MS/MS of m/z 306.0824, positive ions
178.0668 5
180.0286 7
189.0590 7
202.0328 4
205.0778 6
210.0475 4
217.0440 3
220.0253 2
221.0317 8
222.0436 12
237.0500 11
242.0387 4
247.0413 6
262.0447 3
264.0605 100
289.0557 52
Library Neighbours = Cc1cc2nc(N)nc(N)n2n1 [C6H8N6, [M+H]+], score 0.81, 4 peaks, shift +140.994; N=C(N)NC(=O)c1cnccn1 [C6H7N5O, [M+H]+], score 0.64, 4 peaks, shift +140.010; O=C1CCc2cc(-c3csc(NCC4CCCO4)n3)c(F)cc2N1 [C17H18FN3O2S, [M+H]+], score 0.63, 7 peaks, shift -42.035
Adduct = [M+H]+
Candidate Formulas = C13H12FN5OS (+1.5 ppm), C12H14ClF2N3O2 (+2.8 ppm), C9H12FN5O6 (-6.7 ppm), C7H17ClFN5O3S (+8.7 ppm), C9H14F3NO7 (+9.5 ppm); 53 CHNOPSFCl formulas within 10 ppm
Formula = C13H12FN5OS
Groups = lactam; guanidine; benzene ring; thiazole; aryl fluoride
Smiles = NC(N)=Nc1nc(-c2cc3c(cc2F)NC(=O)CC3)cs1
Instrument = Bruker timsTOF Pro 2
Collision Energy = 40 eV
Ccs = 173.3
